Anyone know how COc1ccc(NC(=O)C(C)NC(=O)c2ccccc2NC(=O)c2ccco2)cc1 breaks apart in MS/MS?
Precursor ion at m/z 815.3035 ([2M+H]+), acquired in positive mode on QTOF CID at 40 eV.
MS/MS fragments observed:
5-30%: 214.047	197.110
>30%: 214.052	285.087	195.113
